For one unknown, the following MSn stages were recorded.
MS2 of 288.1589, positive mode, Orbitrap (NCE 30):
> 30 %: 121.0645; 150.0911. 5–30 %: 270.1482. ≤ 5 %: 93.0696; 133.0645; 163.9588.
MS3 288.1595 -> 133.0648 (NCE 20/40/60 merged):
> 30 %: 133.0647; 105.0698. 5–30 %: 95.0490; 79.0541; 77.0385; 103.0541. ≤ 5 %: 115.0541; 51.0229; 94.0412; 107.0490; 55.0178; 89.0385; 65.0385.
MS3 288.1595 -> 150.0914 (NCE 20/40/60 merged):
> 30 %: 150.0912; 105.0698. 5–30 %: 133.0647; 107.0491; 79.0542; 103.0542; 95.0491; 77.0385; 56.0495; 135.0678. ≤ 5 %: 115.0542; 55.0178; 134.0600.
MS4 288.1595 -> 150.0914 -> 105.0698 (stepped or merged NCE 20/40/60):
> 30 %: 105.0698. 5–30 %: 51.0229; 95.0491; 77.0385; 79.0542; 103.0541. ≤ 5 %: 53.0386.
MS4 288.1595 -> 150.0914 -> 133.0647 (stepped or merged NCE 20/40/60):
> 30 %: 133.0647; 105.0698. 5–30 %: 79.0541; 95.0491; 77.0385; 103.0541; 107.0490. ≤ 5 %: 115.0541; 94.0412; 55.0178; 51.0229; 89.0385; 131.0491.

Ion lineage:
C17H22NO3+ -(C8H13NO2)-> C9H9O+
C17H22NO3+ -(C8H10O2)-> C9H12NO+ -(CH3NO)-> C8H9+
C17H22NO3+ -(C8H10O2)-> C9H12NO+ -(H3N)-> C9H9O+
1. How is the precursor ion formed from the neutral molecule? [M+H]+
2. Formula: C17H21NO3
3. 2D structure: CC(NCCc1ccc(O)cc1)C(O)c1ccc(O)cc1
4. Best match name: ritodrine
